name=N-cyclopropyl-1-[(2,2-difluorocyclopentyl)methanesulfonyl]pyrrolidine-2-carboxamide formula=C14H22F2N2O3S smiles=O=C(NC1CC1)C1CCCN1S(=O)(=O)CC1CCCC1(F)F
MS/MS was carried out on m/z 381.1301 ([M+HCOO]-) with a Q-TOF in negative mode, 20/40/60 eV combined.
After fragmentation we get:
125.072 3 C6H9N2O-
153.103 100 C8H13N2O-
163.024 25
183.031 3
217.064 20
315.118 59 C14H20FN2O3S-
315.151 2
335.125 21 C14H21F2N2O3S-
